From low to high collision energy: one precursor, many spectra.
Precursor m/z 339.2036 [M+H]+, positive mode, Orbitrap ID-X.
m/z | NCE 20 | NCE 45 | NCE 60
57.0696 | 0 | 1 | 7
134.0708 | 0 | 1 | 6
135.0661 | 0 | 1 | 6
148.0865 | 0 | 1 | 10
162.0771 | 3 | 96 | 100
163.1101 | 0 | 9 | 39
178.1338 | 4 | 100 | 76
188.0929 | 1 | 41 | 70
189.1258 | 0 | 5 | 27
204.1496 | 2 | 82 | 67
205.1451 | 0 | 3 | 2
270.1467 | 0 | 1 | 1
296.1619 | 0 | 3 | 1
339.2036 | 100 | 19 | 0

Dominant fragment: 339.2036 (C17H23N8+) at low energy, 162.0771 (C7H8N5+) at high energy.
Question: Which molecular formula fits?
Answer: C17H22N8
Question: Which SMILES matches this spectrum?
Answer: CC(C)(C)c1ccc(N2CCN(c3ncnc4[nH]ncc34)CC2)nn1
